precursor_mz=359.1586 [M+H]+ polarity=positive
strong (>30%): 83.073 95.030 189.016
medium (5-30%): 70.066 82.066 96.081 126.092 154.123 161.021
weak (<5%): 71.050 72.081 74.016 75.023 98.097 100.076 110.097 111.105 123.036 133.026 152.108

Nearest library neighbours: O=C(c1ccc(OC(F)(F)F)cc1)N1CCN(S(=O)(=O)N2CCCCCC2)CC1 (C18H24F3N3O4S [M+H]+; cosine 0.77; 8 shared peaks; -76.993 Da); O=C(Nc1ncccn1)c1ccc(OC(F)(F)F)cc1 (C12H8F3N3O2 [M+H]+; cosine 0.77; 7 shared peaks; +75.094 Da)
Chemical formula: C17H21F3N2O3
Identify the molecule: N-[1-(oxolan-3-yl)piperidin-4-yl]-4-(trifluoromethoxy)benzamide
SMILES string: O=C(NC1CCN(C2CCOC2)CC1)c1ccc(OC(F)(F)F)cc1
MS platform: Bruker timsTOF Pro 2
CE: 60 eV
Collision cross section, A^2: 183.3
